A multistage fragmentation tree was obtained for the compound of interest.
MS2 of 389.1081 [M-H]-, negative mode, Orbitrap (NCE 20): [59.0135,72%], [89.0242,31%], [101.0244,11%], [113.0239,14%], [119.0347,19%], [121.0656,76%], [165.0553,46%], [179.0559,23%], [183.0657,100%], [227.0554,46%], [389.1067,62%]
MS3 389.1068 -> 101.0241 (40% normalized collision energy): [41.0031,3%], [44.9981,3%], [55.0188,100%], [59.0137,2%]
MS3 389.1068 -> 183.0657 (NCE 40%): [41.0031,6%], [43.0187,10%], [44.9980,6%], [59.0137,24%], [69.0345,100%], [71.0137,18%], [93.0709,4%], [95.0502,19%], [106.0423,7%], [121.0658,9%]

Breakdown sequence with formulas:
C16H21O11- -(C12H16O8)-> C4H5O3-
C16H21O11- -(C7H10O7)-> C9H11O4-
Q: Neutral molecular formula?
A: C16H22O11
Q: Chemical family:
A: Organooxygen compounds
Q: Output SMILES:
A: CC1OC(=O)CC2C(C(=O)O)=COC(OC3OC(CO)C(O)C(O)C3O)C12
